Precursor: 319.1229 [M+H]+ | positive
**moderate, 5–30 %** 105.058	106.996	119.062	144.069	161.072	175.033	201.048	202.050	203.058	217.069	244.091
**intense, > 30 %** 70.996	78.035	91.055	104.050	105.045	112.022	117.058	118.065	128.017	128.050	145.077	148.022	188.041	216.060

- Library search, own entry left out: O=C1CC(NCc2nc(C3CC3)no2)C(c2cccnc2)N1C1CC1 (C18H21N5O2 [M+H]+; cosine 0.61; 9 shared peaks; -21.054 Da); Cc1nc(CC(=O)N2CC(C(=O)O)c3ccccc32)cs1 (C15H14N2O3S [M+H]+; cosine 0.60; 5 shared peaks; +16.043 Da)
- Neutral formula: C15H18N4O2S
- Note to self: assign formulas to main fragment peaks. 148.022 C8H6NS+, 145.077 C9H9N2+, 118.065 C8H8N+, 117.058 C8H7N+, 112.022 C5H6NS+
- Assigned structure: Cc1nc(COC2CCN(c3ccnc(C(N)=O)c3)C2)cs1
- Instrument: Bruker timsTOF Pro 2
- Energy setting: 60 eV
- CCS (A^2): 175.6
